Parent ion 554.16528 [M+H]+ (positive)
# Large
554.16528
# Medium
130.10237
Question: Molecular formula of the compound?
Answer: C31H30Cl2FNO3
Question: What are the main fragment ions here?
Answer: 130.10237 C7H13FN+
Question: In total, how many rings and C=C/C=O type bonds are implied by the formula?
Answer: 16
Question: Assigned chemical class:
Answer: Diarylheptanoids / Linear diarylheptanoids
Question: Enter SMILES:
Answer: C1C(Oc2ccc(C3=C(c4ccc(Cl)cc4Cl)CCCc4cc(C(=O)O)ccc43)cc2)CCN1CCCF
Question: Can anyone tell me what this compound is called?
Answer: Amcenestrant
Question: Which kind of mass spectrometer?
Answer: Orbitrap ID-X
Question: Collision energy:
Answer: NCE 20%
